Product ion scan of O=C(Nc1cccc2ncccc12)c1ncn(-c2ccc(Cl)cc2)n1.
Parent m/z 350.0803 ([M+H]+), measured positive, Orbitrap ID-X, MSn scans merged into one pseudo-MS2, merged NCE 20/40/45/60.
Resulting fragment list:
[89.0385,5%], [116.0494,9%], [128.0494,3%], [134.0600,7%], [142.0525,3%], [143.0603,3%], [171.0553,100%], [180.0323,16%], [350.0802,66%]
